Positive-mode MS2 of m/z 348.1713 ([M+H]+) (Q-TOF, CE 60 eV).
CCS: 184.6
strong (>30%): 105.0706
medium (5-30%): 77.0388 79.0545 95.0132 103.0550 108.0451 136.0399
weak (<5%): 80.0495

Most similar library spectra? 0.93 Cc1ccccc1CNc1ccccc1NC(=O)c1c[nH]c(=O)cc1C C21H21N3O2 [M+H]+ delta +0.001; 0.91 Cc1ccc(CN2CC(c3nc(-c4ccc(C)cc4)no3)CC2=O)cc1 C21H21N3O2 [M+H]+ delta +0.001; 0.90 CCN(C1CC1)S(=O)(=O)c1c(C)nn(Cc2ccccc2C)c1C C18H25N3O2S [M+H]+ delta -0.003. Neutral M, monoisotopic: 347.1634. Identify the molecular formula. C21H21N3O2. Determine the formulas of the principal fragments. 136.0399 C7H6NO2+, 105.0706 C8H9+, 103.0550 C8H7+, 79.0545 C6H7+, 77.0388 C6H5+. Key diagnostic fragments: 77.0388 = phenyl. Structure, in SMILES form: Cc1ccccc1CNc1ccccc1NC(=O)c1ccc(=O)n(C)c1.
